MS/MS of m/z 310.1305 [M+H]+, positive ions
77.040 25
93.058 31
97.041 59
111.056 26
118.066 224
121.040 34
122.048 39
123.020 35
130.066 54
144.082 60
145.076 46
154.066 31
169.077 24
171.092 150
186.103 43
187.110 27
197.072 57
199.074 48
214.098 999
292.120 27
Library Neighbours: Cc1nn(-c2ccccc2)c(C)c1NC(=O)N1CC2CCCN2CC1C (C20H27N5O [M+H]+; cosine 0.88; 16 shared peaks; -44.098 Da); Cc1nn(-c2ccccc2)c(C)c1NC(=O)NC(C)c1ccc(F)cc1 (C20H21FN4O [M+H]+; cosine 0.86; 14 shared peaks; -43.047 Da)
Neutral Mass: 309.1226
Formula: C16H15N5O2
Fragments: 214.098 C12H12N3O+, 197.072 C12H9N2O+, 186.103 C11H12N3+, 171.092 C11H11N2+, 154.066 C11H8N+, 123.020 C5H3N2O2+, 121.040 C6H5N2O+, 97.041 C4H5N2O+
Name: N-(3,5-dimethyl-1-phenyl-1H-pyrazol-4-yl)-6-oxo-1,6-dihydropyridazine-3-carboxamide
Smiles: Cc1nn(-c2ccccc2)c(C)c1NC(=O)c1ccc(=O)[nH]n1
Instrument: Bruker timsTOF Pro 2
Collision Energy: 40 eV
Ccs: 179.5
